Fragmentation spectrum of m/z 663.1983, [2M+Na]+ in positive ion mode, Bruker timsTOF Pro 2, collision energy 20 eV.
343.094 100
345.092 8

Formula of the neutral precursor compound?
C15H17ClN4O2
